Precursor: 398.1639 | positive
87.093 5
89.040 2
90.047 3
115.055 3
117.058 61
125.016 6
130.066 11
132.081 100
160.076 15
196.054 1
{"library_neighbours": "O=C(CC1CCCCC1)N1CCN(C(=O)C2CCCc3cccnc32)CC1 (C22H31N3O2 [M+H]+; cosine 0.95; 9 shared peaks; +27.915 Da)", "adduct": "[M+H]+", "formula": "C22H24ClN3O2", "fragments": "160.076 C10H10NO+, 132.081 C9H10N+, 117.058 C8H7N+", "smiles": "O=C(Cc1ccccc1Cl)N1CCN(C(=O)C2CCCc3cccnc32)CC1", "instrument": "Bruker timsTOF Pro 2", "collision_energy": "60 eV", "ccs": "183.4"}
